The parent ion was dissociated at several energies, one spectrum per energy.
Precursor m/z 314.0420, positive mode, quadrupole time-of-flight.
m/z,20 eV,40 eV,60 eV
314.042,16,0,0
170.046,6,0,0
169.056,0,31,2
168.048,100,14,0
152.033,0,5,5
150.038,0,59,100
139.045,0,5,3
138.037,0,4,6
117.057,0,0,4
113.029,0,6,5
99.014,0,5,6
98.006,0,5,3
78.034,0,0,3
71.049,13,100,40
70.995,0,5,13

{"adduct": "[M+H]+", "formula": "C14H13ClFNO2S", "smiles": "c1(F)c(Cl)cccc1OCc1csc(C2CCCO2)n1"}
